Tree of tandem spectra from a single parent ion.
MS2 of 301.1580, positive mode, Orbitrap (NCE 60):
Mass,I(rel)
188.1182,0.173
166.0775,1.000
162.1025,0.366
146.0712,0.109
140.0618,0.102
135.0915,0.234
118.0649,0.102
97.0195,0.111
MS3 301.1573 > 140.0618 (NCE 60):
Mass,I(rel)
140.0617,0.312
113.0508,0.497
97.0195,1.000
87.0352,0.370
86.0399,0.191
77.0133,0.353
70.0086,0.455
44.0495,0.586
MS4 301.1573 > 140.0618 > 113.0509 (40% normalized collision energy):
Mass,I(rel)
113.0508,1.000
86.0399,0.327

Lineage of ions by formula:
C15H18FN6+ -(C9H11N3)-> C6H7FN3+ -(CHN)-> C5H6FN2+
Q: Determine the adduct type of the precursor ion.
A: [M+H]+
Q: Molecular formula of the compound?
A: C15H17FN6
Q: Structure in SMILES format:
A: Fc1cncnc1N1CCN(c2cc(C3CC3)ncn2)CC1
